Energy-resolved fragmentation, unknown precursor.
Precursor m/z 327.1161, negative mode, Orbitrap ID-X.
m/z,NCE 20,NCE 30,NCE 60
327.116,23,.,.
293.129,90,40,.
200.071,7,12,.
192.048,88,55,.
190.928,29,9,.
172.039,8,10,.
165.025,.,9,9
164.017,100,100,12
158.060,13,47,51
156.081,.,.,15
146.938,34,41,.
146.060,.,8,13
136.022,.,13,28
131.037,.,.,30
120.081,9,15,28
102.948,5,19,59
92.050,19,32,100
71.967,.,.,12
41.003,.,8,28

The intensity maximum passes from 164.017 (C8H6NOS-) at low energy to 92.050 (C6H6N-) at high energy.
adduct: [M-H]-
formula: C18H20N2O2S
smiles: c1cccc(NC(=O)CSCC(=O)Nc2ccc(C)cc2C)c1
